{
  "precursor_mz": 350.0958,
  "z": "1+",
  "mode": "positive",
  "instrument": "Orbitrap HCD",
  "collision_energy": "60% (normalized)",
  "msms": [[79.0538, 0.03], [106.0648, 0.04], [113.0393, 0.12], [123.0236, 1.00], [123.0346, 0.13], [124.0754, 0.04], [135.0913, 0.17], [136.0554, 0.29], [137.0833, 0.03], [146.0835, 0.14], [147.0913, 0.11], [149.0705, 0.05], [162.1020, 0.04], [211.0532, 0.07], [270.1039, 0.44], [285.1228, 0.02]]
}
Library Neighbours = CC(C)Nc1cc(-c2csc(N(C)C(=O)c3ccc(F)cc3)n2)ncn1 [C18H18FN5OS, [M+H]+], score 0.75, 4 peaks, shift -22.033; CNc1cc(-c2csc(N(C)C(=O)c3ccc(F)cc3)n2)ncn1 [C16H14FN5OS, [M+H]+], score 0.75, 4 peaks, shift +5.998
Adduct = [M+H]+
Formula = C16H16FN3O3S
Precursor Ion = C16H17FN3O3S+
Fragments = 270.1039 C15H13FN3O+; 211.0532 C9H11N2O2S+; 162.1020 C9H12N3+; 147.0913 C9H11N2+; 146.0835 C9H10N2+; 135.0913 C8H11N2+; 123.0236 C7H4FO+; 106.0648 C7H8N+
Smiles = Cc1cc2c(cc1NC(=O)c1cccc(F)c1)N(C)S(=O)(=O)N2C
